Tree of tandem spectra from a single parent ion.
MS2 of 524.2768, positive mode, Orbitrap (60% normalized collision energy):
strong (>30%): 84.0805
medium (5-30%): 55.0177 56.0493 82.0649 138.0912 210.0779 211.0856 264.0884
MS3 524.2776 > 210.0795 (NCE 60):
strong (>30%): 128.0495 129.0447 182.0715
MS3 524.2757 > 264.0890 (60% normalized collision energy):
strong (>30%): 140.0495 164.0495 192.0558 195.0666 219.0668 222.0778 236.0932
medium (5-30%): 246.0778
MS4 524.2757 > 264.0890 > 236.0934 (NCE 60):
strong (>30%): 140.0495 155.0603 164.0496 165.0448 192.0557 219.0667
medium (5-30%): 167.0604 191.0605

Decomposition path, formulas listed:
C30H34N7O2+ -(C16H24N2O)-> C14H10N5O+ -(CO)-> C13H10N5+
1. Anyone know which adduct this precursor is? [M+H]+
2. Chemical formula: C30H33N7O2
3. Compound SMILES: N(C(=O)c1cccc(-c2nn(C3CCCN(C(=O)C=C)C3)c3ncnc(N)c23)c1)c1ccc(C(C)C)c(C)c1
4. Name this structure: Discontinued See A191400
